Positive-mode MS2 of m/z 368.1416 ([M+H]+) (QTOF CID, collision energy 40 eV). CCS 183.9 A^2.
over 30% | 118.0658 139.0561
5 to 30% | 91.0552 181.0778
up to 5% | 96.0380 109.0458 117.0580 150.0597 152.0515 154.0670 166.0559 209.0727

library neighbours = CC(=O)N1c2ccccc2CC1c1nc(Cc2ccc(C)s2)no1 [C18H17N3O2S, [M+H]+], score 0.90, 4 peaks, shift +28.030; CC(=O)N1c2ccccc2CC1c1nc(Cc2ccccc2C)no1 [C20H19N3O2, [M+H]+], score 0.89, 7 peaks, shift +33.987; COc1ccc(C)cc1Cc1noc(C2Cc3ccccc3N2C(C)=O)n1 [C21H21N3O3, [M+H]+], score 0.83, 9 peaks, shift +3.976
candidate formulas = C20H18FN3O3 (+3.0 ppm), C20H18F5N (-4.4 ppm), C14H19FN7O2P (+5.8 ppm), C11H21F4N3O6 (-6.3 ppm); 90 CHNOPSFCl formulas within 10 ppm
formula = C20H18FN3O3
fragments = 209.0727 C10H10FN2O2+, 181.0778 C9H10FN2O+, 139.0561 C8H8FO+
diagnostic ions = 109.0458 = fluorobenzyl
smiles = n1c(Cc2ccc(OC)cc2F)noc1C1Cc2ccccc2N1C(C)=O
